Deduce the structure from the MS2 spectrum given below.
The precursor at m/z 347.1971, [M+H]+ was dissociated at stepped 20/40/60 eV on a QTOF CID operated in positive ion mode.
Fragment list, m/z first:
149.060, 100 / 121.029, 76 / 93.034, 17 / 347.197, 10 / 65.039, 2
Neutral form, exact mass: 346.1893
What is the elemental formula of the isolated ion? C19H27N2O4+
Product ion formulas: 149.060 C9H9O2+; 121.029 C7H5O2+; 93.034 C6H5O+
Propose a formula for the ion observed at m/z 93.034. C6H5O+
Which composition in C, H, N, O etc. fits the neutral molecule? C19H26N2O4
Unsaturation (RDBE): 8
Predicted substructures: amide, benzene ring, piperidine
Annotated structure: CCOc1ccc(C(=O)N2CCC(NC(=O)C3CCCO3)CC2)cc1
Any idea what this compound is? (2R)-N-[1-(4-ethoxybenzoyl)piperidin-4-yl]oxolane-2-carboxamide
